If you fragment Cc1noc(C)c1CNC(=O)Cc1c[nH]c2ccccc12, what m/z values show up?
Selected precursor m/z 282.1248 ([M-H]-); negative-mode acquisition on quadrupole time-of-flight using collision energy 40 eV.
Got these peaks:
(96.045 | 5)
(108.046 | 3)
(116.050 | 2)
(125.072 | 3)
(128.050 | 47)
(130.066 | 100)
(146.060 | 5)
(157.054 | 3)
(173.073 | 32)
